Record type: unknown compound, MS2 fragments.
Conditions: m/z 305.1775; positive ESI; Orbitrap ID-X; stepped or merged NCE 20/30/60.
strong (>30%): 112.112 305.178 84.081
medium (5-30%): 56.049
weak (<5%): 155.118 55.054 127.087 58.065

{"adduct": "[M+H]+", "formula": "C16H21FN4O", "groups": "tertiary amine; aniline nitrogen; benzene ring; pyrrolidine; aryl fluoride", "smiles": "C(C)N1CCCC1CNc1nnc(Cc2ccccc2F)o1"}
